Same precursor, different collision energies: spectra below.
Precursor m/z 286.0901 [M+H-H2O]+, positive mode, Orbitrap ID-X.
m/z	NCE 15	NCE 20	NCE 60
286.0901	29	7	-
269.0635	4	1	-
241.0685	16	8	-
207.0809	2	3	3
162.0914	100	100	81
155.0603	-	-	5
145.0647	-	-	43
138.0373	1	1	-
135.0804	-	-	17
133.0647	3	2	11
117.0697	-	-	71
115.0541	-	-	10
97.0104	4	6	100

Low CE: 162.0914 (C10H12NO+) most intense. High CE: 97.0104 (C5H5S+) most intense.
Question: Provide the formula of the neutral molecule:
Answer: C16H17NO3S
Question: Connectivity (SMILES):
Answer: C1COc2ccc(C(O)CNC(=O)Cc3ccsc3)cc21
